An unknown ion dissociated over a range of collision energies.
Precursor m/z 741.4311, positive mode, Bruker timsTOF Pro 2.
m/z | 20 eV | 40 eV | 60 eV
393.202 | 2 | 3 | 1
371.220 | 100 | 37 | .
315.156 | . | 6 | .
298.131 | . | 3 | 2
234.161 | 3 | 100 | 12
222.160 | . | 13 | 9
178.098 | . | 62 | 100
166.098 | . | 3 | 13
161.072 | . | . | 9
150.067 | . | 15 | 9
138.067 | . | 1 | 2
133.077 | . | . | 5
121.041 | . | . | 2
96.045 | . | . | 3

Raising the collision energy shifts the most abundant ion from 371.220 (C19H27N6O2+) to 178.098 (C9H12N3O+).
The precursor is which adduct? [2M+H]+. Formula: C19H26N6O2. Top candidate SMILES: Cc1cnc(C(=O)NCC2CC(=O)N(C(C)(C)C)C2c2cnn(C)c2)cn1.
